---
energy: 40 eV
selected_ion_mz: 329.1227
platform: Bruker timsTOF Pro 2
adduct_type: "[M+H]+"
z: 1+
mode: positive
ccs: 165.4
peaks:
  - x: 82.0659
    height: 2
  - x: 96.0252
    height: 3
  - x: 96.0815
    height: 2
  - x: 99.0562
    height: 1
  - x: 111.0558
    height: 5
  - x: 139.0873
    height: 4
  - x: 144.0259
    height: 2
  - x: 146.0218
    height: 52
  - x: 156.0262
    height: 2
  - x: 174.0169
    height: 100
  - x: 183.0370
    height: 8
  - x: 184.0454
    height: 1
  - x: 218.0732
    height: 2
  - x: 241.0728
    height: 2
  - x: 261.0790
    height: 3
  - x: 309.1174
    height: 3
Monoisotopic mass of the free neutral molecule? 328.1147
Elemental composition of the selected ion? C14H16F3N4O2+
Annotate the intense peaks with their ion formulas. 309.1174 C14H15F2N4O2+; 261.0790 C12H10FN4O2+; 174.0169 C7H3F3NO+; 146.0218 C6H3F3N+; 111.0558 C5H7N2O+
Annotation, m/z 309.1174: C14H15F2N4O2+
Neutral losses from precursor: FH (hydrogen fluoride) to 309.1174
Molecular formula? C14H15F3N4O2
Hydrogen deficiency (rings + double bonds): 8
What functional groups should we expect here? amide; urea; pyridine; piperidine; trifluoromethyl
Structure, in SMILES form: CN1C(=O)NC2CN(C(=O)c3cccnc3C(F)(F)F)CCC21
